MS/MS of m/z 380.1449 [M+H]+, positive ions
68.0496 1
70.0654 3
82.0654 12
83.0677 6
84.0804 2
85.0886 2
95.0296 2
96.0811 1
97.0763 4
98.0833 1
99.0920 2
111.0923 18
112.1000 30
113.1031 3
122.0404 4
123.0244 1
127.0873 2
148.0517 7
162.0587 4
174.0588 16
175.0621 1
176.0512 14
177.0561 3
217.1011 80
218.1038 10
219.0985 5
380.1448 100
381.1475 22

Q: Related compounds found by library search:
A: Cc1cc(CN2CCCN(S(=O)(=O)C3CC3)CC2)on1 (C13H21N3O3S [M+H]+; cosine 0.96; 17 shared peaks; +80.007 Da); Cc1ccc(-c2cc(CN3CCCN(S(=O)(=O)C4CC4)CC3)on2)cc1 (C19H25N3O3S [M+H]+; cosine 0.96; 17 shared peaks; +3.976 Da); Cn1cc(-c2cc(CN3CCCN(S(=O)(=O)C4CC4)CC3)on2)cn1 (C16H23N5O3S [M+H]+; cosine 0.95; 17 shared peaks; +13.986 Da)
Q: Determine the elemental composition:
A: C18H22FN3O3S
Q: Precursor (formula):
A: C18H23FN3O3S+
Q: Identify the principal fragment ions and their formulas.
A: 176.0512 C10H7FNO+, 174.0588 C7H12NO2S+, 162.0587 C6H12NO2S+, 112.1000 C6H12N2+, 111.0923 C6H11N2+, 97.0763 C5H9N2+, 82.0654 C5H8N+
Q: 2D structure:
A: O=S(=O)(C1CC1)N1CCCN(Cc2cc(-c3ccc(F)cc3)no2)CC1
Q: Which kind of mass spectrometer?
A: Bruker timsTOF Pro 2
Q: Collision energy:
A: stepped 20/40/60 eV
Q: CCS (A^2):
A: 190.4
